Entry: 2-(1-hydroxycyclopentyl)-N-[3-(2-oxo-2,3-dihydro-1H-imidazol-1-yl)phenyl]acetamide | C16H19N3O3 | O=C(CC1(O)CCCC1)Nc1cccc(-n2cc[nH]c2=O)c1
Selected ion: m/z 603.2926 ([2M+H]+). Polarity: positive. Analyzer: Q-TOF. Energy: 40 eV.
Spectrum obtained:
s, 30-100% | 284.140
m, 5-30% | 176.082 202.061
w, 0-5% | 242.130
